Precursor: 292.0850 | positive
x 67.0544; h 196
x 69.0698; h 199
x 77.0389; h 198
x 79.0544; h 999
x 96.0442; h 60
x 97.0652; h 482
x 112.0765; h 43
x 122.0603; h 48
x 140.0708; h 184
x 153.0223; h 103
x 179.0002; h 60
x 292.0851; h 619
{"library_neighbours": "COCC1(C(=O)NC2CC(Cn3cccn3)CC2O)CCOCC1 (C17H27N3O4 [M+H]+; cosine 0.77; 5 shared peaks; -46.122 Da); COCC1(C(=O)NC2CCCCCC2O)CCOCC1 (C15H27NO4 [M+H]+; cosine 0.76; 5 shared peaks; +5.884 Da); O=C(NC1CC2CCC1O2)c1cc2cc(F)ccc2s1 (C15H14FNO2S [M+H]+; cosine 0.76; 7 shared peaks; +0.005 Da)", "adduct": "[M+H]+", "neutral_mass": "291.0775", "formula": "C14H14ClN3O2", "groups": "alcohol, benzene ring, piperidine, pyrrolidine, aryl chloride", "smiles": "OCC1C2CN(c3nc(-c4cccc(Cl)c4)no3)CC12", "instrument": "Bruker timsTOF Pro 2", "collision_energy": "20 eV", "ccs": "170.6"}
